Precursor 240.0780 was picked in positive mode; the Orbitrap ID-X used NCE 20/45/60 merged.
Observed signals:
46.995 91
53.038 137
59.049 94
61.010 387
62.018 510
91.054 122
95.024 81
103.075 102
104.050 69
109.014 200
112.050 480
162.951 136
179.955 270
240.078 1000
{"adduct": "[M+H-H2O]+", "candidate_formulas": "C10H12FN3O4 (+0.4 ppm), C7H17Cl2N5O (+1.1 ppm), C8H14F3N3OS (+1.2 ppm), C6H17ClN5O2P (+1.7 ppm); 10 CHNOPSFCl formulas within 5 ppm", "formula": "C10H12FN3O4", "fragments": "112.050 C4H6N3O+; 103.075 C5H11O2+; 95.024 C4H3N2O+; 59.049 C3H7O+", "rdbe": "6", "class": "Cyclopentyl nucleosides", "smiles": "OC1C(O)C(CO)=C(F)C1n1ccc(N)nc1=O"}
